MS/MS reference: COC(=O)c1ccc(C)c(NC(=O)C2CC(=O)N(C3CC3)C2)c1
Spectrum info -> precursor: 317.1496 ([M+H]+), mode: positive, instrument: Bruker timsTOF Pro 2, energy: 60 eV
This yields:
Tall | 70.065; 91.055; 121.065; 146.060; 144.082
Medium | 77.039; 89.039; 93.045; 117.059; 118.065; 143.073; 121.040; 172.076; 79.054; 149.060; 115.054; 119.049; 117.035; 188.071; 136.076
Ion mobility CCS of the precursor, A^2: 178.0
